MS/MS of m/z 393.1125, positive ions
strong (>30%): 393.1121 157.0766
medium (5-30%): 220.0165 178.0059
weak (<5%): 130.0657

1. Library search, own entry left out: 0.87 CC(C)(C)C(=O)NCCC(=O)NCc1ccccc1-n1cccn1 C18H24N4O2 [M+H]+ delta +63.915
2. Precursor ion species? [M+H]+
3. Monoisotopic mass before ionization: 392.1040
4. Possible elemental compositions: C21H17ClN4O2 (+3.1 ppm), C11H14F6N6O3 (+5.3 ppm), C17H23F2O4PS (+7.5 ppm), C19H16ClF3N4 (+9.3 ppm); 177 CHNOPSFCl formulas within 10 ppm
5. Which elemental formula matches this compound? C21H17ClN4O2
6. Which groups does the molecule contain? amide; benzene ring; pyrazole; aryl chloride
7. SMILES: c1(CNC(=O)c2c(-c3ccccc3Cl)noc2C)ccccc1-n1cccn1
8. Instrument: Bruker timsTOF Pro 2
9. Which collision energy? 20 eV
10. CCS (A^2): 187.9
